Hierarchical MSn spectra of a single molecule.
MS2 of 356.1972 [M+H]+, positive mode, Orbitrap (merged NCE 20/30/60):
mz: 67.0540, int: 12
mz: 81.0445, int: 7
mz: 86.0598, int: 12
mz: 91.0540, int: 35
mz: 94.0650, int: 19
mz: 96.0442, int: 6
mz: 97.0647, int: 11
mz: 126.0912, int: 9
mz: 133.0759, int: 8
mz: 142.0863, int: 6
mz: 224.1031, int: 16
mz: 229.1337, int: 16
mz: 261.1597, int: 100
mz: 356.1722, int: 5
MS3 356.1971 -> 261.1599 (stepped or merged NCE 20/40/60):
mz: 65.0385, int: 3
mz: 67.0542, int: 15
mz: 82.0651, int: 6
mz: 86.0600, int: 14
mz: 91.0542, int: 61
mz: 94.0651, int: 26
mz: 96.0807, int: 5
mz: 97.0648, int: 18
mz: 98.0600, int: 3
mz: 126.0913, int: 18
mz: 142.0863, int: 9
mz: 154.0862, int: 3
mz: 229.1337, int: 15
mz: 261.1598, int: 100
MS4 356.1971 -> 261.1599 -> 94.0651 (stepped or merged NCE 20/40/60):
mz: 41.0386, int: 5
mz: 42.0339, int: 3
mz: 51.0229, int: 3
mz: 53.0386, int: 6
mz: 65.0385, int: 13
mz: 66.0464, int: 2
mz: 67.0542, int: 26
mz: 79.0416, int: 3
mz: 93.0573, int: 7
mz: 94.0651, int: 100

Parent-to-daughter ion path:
C20H26N3O3+ -(C5H5NO)-> C15H21N2O2+ -(C9H13NO2)-> C6H8N+
What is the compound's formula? C20H25N3O3
Structural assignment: COC1CC(COc2cccnc2)N(CC(=O)NCc2ccccc2)C1
